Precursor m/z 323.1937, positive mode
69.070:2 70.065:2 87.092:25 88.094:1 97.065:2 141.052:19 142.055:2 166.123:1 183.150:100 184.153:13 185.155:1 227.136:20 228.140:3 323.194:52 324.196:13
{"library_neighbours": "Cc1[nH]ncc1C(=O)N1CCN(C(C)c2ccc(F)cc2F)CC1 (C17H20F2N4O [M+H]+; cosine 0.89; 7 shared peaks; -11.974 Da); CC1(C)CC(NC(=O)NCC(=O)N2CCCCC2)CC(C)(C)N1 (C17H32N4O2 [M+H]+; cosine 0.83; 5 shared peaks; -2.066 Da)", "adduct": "[M+H]+", "neutral_mass": "322.1857", "formula": "C18H24F2N2O", "diagnostic_ions": "70.065 = pyrrolinium (proline/pyrrolidine immonium)", "smiles": "CC(NC1CCN(C(=O)C2CCCC2)C1)c1cc(F)cc(F)c1", "instrument": "Bruker timsTOF Pro 2", "collision_energy": "20 eV", "ccs": "178.9"}
